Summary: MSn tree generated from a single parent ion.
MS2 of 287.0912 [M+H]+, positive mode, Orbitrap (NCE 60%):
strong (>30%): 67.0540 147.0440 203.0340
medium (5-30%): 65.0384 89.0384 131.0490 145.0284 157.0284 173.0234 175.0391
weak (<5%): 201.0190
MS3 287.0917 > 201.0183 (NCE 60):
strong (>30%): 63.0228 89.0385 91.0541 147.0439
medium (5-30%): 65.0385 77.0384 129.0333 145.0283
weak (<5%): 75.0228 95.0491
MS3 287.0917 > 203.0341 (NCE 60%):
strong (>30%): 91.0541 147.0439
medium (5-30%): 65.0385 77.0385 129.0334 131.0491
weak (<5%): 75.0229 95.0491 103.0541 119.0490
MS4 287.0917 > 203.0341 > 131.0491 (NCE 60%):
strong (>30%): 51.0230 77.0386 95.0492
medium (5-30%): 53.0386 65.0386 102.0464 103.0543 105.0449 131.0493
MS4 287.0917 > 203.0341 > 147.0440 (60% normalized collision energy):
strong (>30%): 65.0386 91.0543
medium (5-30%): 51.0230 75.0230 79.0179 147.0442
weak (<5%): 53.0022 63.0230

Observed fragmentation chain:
C16H15O5+ -(C5H10O)-> C11H5O4+
C16H15O5+ -(C5H8O)-> C11H7O4+ -(C2O2)-> C9H7O2+
{"formula": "C16H14O5", "smiles": "CC1(C)OC1COc1c2occc2cc2ccc(=O)oc12", "name": "Heraclenin", "main_family": "Apiaceae"}
